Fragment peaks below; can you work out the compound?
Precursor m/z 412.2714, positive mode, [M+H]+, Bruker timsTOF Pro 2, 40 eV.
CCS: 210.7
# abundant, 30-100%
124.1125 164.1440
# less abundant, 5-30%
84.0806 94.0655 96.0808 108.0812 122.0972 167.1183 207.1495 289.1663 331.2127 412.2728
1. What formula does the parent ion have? C23H34N5O2+
2. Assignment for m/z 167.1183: C9H15N2O+
3. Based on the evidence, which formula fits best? C23H33N5O2
4. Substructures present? amide; tertiary amine; pyridine; pyrrolidine
5. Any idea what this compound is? N2,N6-bis(1-cyclopropyl-4-methylpyrrolidin-3-yl)pyridine-2,6-dicarboxamide
6. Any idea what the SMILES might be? C1CC1N1CC(C)C(NC(=O)c2cccc(C(=O)NC3CN(C4CC4)CC3C)n2)C1
